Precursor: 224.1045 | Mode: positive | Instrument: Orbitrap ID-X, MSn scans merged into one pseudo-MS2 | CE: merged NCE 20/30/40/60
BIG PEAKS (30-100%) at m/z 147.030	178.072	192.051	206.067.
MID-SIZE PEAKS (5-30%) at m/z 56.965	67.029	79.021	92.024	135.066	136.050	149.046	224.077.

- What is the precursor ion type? [M+Na]+
- Which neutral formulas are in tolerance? C13H15NO (-0.4 ppm)
- Which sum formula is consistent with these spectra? C13H15NO
- What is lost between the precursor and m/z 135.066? C7H5
- Which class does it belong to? Cinnamic acids and derivatives
- Biosynthetic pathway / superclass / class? Alkaloids / Lysine alkaloids / Piperidine alkaloids
- Output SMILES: O=C(C=Cc1ccccc1)N1CCCC1
- Molecule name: 1-Cinnamoylpyrrolidine
